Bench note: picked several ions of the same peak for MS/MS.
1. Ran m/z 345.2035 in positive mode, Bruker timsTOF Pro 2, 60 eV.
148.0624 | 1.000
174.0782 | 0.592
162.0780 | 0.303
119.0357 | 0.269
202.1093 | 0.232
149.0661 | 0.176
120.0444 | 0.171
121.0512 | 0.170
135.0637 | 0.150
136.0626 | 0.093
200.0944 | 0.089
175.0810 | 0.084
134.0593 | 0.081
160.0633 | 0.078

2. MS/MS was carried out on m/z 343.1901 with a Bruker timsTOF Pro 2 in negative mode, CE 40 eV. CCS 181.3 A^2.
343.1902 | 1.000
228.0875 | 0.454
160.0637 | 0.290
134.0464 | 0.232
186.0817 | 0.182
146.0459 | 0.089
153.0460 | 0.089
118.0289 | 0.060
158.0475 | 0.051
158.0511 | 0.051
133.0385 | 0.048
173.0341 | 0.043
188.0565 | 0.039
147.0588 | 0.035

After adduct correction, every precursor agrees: 344.1962 from 345.2035 as [M+H]+, 344.1974 from 343.1901 as [M-H]-.
Q: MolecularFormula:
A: C17H24N6O2
Q: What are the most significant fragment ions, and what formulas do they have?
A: from the [M-H]- precursor, 186.0817 C9H8N5-, 160.0637 C7H6N5-
Q: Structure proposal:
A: CC1CN(C(=O)C2CCN(c3ncnc4nc[nH]c34)CC2)CC(C)O1
